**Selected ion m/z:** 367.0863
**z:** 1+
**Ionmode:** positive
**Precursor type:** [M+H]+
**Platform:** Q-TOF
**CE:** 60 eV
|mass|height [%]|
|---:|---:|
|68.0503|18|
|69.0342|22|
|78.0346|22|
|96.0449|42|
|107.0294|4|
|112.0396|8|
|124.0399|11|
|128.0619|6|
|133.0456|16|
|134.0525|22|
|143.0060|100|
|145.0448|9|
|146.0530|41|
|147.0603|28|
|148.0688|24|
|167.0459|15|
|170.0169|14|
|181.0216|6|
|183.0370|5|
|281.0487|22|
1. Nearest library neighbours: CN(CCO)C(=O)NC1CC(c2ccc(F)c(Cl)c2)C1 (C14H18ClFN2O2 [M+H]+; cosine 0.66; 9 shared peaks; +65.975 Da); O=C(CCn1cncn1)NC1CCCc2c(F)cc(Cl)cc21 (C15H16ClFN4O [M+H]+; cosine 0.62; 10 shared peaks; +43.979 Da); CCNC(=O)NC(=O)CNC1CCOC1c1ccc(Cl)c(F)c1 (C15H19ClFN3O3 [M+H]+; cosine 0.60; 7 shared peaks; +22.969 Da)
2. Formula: C17H16ClFN2O4
3. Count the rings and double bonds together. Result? 10
4. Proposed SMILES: O=C1NC(=O)C2CN(C(=O)C3CCOC3c3ccc(Cl)c(F)c3)CC12
